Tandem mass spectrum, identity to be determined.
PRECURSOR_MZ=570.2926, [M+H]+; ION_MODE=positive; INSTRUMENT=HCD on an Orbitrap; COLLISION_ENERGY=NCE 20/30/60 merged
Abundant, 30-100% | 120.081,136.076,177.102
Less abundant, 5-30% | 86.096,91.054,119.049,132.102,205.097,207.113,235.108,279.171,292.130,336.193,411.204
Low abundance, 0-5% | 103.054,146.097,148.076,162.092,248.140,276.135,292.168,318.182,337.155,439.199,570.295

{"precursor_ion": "C29H40N5O7+", "fragments": "292.130 C14H18N3O4+, 235.108 C12H15N2O3+, 177.102 C10H13N2O+, 136.076 C8H10NO+, 120.081 C8H10N+", "formula": "C29H39N5O7", "smiles": "CC(C)CC(NC(=O)C(Cc1ccccc1)NC(=O)CNC(=O)C(C)NC(=O)C(N)Cc1ccc(O)cc1)C(=O)O", "name": "DADLE"}
